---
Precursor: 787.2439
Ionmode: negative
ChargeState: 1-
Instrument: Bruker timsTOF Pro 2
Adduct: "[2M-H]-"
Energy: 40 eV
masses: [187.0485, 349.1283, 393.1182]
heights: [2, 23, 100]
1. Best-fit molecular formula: C18H17F3N4O3
2. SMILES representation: O=C(O)c1ccc(C(=O)N2CCCN(c3ccc(C(F)(F)F)cn3)CC2)cn1
